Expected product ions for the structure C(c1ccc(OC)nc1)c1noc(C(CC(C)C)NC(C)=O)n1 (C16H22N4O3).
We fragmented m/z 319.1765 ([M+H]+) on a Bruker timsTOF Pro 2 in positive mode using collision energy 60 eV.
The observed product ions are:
moderate, 5-30%: 165.0665 [C8H9N2O2+] 149.0593 121.0642 106.0533 105.0460 94.0657 [C6H8N+] 93.0577 [C6H7N+] 86.0964 [C5H12N+] 80.0499 [C5H6N+] 78.0345 [C5H4N+] | major, 30-100%: 149.0717 [C8H9N2O+] 134.0482 [C7H6N2O+] 122.0609 [C7H8NO+] 117.0456 [C7H5N2+] 108.0452 [C6H6NO+] 90.0345 [C6H4N+]
